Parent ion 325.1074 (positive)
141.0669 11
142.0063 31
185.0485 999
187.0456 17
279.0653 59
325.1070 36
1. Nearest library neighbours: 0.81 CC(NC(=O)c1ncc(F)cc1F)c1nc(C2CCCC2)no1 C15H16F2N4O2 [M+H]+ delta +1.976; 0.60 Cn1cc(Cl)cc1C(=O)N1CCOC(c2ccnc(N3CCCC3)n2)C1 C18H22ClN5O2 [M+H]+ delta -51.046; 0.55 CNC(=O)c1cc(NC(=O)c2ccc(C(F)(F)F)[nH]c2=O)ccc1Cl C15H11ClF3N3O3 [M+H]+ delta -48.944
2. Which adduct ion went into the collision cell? [M+H]+
3. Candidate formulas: C14H17ClN4O3 (+3.7 ppm), C9H18Cl2N8O (+6.4 ppm), C8H17F4N4O3P (+8.3 ppm), C15H17F5S (+9.3 ppm); 74 CHNOPSFCl formulas within 10 ppm
4. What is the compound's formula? C14H17ClN4O3
5. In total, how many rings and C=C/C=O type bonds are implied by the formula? 8
6. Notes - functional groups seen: ester, amide, imidazole, aryl chloride
7. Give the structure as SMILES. CCOC(=O)c1cn(CCNC(=O)c2cc(Cl)cn2C)cn1
8. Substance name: ethyl 1-{2-[(4-chloro-1-methyl-1H-pyrrol-2-yl)formamido]ethyl}-1H-imidazole-4-carboxylate
9. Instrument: Bruker timsTOF Pro 2
10. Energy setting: 20 eV
11. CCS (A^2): 176.4
